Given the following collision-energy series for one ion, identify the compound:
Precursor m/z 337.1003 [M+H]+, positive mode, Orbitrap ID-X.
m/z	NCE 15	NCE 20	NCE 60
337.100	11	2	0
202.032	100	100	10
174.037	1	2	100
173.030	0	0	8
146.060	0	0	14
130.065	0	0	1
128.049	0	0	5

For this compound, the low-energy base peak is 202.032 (C11H8NOS+) and the high-energy base peak is 174.037 (C10H8NS+).
What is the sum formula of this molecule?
C19H16N2O2S
Which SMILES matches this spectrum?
CC(=O)c1ccc(NC(=O)CSc2nccc3ccccc23)cc1
